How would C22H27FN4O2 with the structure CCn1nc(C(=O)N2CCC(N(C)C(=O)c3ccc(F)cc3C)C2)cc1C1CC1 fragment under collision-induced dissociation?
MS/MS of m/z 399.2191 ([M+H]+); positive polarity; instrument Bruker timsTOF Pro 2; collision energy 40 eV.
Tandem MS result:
mass/charge	Intensity %
163.087	88.3
137.040	100.0
135.056	10.4
109.045	12.6
Collision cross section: 200.7
